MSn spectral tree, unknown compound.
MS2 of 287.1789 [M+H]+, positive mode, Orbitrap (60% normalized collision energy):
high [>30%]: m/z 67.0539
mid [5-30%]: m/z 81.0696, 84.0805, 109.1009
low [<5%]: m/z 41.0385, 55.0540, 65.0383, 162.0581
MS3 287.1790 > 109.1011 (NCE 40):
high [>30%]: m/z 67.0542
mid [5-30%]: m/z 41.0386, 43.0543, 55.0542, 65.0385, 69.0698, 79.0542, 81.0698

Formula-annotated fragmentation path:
C14H27N2O2S+ -(C6H14N2O2S)-> C8H13+
Q: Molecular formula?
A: C14H26N2O2S
Q: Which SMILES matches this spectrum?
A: CS(=O)(=O)N1CCCC(NC2CCC23CCCC3)C1
